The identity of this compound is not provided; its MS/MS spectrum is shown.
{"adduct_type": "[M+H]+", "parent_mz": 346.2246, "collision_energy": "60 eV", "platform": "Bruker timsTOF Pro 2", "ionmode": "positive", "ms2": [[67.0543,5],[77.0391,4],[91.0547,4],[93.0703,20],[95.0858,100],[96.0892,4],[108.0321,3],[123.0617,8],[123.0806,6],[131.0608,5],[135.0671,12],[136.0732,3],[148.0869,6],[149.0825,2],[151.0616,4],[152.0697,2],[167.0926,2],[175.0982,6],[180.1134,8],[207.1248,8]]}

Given [M+H]+, one obtains M = 346.2246 - 1.0073 = 345.2173 Da.
Taking C18H27N5O2 from the 18 candidates at 10 ppm (+2.5 ppm error, RDBE 8).
Main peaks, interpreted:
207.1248 C10H15N4O+, loss of C8H13NO
180.1134 C9H14N3O+, loss of C9H14N2O
135.0671 C6H7N4+, loss of C12H21NO2
95.0858 C7H11+, loss of C11H17N5O2
93.0703 C7H9+, loss of C11H19N5O2
Interpreted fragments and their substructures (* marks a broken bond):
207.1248 *CC1CC(OC)CN1c1cc(N)ncn1
180.1134 *c1cc(N2CC(OC)CC2*)ncn1
95.0858 *C(C)=C1CCCC1
93.0703 *C(C)=C1CCCC1
Note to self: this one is COC1CC(CNC(=O)C(C)=C2CCCC2)N(c2cc(N)ncn2)C1, C18H27N5O2.
